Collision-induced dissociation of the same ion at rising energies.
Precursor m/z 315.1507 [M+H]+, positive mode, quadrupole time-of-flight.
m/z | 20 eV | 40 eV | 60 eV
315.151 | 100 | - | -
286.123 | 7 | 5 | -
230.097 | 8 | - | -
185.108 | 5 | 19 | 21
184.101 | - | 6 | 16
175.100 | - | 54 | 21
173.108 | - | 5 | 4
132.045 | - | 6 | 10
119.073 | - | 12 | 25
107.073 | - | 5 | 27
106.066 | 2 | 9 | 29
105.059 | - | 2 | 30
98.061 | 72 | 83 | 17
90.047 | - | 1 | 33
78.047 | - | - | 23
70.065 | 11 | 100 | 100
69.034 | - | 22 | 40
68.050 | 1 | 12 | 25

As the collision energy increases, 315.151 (C18H20FN2O2+) gives way to 70.065 (C4H8N+) as the dominant ion.
Formula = C18H19FN2O2
Smiles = c1(F)cccc(OCc2cccc(NC(=O)C3CCNC3)c2)c1
